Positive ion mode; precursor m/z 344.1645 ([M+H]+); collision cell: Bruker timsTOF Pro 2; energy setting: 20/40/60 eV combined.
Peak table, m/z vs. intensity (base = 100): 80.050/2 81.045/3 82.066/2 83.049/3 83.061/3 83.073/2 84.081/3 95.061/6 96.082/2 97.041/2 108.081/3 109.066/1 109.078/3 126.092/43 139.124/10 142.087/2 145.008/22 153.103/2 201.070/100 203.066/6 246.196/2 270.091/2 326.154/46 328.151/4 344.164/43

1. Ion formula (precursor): C15H26N3O4S+
2. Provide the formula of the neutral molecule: C15H25N3O4S
3. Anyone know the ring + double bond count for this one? 5
4. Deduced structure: CCCCn1cc(S(=O)(=O)N2CCCC(CC(=O)O)C2)c(C)n1
